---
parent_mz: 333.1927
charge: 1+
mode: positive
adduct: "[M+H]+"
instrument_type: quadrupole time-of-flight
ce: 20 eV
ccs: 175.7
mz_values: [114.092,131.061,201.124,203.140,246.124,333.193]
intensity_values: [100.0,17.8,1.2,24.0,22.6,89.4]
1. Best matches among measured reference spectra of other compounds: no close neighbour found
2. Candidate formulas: C17H24N4O3 (+1.8 ppm), C12H24F4N4O2 (+5.7 ppm), C17H27ClF2N2 (+7.0 ppm); 26 CHNOPSFCl formulas within 10 ppm
3. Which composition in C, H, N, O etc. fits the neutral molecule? C17H24N4O3
4. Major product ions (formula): 246.124 C13H16N3O2+; 203.140 C9H19N2O3+; 131.061 C8H7N2+; 114.092 C6H12NO+
5. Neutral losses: C4H9NO (morpholine) to 246.124
6. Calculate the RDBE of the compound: 8
7. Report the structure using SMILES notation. COC(=O)CN(CCN1CCOCC1)Cc1ccc2cn[nH]c2c1
